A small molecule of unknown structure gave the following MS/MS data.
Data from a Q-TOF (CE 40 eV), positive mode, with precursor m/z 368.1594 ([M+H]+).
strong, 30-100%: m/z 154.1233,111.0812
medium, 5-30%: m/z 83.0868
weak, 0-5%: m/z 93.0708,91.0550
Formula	C18H20F3N3O2
Smiles	FC(F)(F)c1cccc(-c2noc(CN3CCC4(CCCOC4)C3)n2)c1
